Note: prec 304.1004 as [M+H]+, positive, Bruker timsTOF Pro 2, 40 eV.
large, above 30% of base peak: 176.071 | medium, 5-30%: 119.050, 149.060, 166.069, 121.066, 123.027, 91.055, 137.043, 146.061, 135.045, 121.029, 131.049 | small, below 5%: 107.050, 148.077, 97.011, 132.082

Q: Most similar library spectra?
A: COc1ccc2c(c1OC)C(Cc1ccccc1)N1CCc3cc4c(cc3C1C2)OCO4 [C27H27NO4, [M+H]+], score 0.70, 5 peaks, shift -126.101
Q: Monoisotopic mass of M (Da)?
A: 303.0929
Q: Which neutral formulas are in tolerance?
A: C16H17NO3S (+0.7 ppm), C9H20ClFN3O3P (+5.4 ppm), C16H14FNO4 (+8.0 ppm), C9H22NO6PS (+8.5 ppm); 46 CHNOPSFCl formulas within 10 ppm
Q: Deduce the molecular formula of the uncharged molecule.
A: C16H17NO3S
Q: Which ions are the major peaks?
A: 176.071 C10H10NO2+; 166.069 C9H12NS+; 149.060 C9H9O2+; 137.043 C8H9S+; 123.027 C7H7S+; 121.066 C8H9O+; 119.050 C8H7O+; 91.055 C7H7+
Q: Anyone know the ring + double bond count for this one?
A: 9
Q: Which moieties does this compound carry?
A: carboxylic acid, tertiary amine, benzene ring, thiophene
Q: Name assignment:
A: 2-(2-{4H,5H,6H,7H-thieno[3,2-c]pyridin-5-yl}ethoxy)benzoic acid
Q: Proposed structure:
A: O=C(O)c1ccccc1OCCN1CCc2sccc2C1
